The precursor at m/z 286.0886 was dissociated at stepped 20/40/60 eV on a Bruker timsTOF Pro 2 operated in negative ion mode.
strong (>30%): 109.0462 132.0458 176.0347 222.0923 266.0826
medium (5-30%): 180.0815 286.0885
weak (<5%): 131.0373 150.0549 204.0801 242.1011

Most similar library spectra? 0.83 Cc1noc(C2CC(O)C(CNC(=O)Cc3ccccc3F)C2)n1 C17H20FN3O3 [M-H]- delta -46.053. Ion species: [M-H]-. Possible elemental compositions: C16H14FNO3 (+0.4 ppm), C8H16ClF2N5O2 (-0.6 ppm), C10H15FN5O2P (+4.0 ppm); 35 CHNOPSFCl formulas within 10 ppm. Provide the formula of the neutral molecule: C16H14FNO3. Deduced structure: Cc1cc(C(=O)O)ccc1NC(=O)Cc1ccccc1F.
